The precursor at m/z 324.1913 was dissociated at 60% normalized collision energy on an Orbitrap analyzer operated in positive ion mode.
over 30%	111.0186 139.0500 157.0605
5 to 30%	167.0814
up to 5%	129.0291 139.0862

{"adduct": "[M+H]+", "formula": "C16H25N3O4", "smiles": "CCOC(=O)C1CCN(C(=O)c2cn(CC)nc2OCC)CC1"}
